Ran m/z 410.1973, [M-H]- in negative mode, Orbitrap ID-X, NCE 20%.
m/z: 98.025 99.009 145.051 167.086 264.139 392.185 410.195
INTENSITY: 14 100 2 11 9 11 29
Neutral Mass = 411.2046
Formula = C24H29NO5
Fragments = 392.185 C24H26NO4-, 264.139 C18H18NO-, 167.086 C13H11-, 99.009 C4H3O3-, 98.025 C4H4NO2-
Class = Benzene and substituted derivatives / Biphenyls and derivatives
Smiles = CCOC(=O)C(C)CC(Cc1ccc(-c2ccccc2)cc1)NC(=O)CCC(=O)O
Name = Sacubitril
